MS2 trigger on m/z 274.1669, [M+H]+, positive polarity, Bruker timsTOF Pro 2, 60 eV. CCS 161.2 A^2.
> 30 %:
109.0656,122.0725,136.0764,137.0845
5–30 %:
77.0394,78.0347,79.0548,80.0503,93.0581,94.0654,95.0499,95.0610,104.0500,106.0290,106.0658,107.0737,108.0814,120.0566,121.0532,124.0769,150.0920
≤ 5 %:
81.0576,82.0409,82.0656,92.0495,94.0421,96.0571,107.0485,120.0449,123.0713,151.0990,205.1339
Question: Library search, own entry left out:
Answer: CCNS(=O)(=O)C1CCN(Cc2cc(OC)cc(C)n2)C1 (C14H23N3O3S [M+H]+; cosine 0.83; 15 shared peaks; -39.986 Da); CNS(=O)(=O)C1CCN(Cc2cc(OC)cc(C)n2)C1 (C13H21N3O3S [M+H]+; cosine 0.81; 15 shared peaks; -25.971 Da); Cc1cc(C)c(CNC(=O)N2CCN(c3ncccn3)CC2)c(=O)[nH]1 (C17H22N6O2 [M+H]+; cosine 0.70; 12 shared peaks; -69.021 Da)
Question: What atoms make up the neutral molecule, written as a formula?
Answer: C14H19N5O
Question: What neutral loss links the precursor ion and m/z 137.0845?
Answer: C8H11NO
Question: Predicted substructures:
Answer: methoxy, tertiary amine, pyridine, pyrrolidine
Question: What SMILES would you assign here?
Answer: c1n[nH]c(C2CCCN2Cc2cc(OC)cc(C)n2)n1
